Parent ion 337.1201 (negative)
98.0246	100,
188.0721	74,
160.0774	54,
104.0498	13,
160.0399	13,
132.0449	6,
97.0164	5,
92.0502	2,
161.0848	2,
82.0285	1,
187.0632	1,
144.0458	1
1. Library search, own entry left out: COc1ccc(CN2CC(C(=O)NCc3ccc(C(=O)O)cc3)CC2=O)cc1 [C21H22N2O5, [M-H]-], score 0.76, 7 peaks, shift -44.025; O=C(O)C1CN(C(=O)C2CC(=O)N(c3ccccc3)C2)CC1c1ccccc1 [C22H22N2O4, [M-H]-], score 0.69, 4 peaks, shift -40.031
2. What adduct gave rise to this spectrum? [M-H]-
3. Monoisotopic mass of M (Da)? 338.1267
4. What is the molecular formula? C19H18N2O4
5. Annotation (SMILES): O=C1CC(C(=O)NCc2ccc(C(=O)O)cc2)CN1c1ccccc1
6. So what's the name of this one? 4-{[(5-oxo-1-phenylpyrrolidin-3-yl)formamido]methyl}benzoic acid
7. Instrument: Bruker timsTOF Pro 2
8. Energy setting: 40 eV
9. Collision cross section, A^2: 190.2
